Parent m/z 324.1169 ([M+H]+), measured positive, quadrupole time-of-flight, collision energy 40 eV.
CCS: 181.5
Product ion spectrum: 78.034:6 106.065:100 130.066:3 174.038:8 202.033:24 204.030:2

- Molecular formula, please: C18H17N3OS
- Propose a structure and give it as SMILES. Cc1ccc(-c2nc(C(=O)NCCc3ccccn3)cs2)cc1
